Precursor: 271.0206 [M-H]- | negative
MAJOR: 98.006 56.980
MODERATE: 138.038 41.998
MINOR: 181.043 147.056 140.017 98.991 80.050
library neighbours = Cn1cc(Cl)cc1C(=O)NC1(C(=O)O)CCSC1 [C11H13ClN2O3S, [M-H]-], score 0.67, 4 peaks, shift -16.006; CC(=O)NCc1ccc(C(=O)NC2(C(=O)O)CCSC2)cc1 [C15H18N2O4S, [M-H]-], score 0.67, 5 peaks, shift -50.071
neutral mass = 272.0289
formula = C10H12N2O3S2
precursor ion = C10H11N2O3S2-
fragments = 140.017 C6H6NOS-; 98.991 C4H3OS-; 98.006 C4H4NS-; 56.980 C2HS-; 41.998 CNO-
diagnostic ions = 41.998 = cyanate
groups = carboxylic acid, amide, thioether, thiazole
smiles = Cc1nc(C(=O)NC2(C(=O)O)CCSC2)cs1
name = 3-(2-Methylthiazole-4-carboxamido)tetrahydrothiophene-3-carboxylic acid
instrument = Orbitrap ID-X
collision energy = NCE 60%
